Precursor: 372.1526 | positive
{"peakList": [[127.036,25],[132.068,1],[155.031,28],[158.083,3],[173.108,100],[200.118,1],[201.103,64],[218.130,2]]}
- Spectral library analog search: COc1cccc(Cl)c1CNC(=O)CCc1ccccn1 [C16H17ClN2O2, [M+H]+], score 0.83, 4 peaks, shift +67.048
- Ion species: [M+H]+
- MolecularFormula: C20H19F2N3O2
- Proposed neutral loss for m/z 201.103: C8H7F2NO
- Structure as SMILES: CC(C)(Cc1nc2ccccc2[nH]1)C(=O)NC1COc2cc(F)cc(F)c21
- So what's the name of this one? 3-(1H-1,3-benzodiazol-2-yl)-N-(4,6-difluoro-2,3-dihydro-1-benzofuran-3-yl)-2,2-dimethylpropanamide
- MS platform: Bruker timsTOF Pro 2
- CE: 40 eV
- Collision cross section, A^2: 188.8
